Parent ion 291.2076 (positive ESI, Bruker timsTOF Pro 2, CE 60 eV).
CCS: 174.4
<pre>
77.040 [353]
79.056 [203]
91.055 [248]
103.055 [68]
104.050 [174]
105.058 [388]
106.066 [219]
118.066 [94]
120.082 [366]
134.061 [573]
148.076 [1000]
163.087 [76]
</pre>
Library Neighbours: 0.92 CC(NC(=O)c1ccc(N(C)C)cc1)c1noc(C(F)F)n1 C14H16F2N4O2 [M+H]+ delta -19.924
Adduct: [M+H]+
Neutral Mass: 290.1994
Candidate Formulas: C15H31O3P (-2.6 ppm), C17H26N2O2 (+3.1 ppm), C12H27ClN6 (+6.0 ppm), C12H24F2N6 (-9.4 ppm); 9 CHNOPSFCl formulas within 10 ppm
Formula: C17H26N2O2
Fragments: 148.076 C9H10NO+; 134.061 C8H8NO+; 120.082 C8H10N+; 106.066 C7H8N+; 105.058 C7H7N+; 91.055 C7H7+; 79.056 C6H7+; 77.040 C6H5+
Smiles: CN(C)c1ccc(C(=O)NCC(C)(O)C2CCCC2)cc1
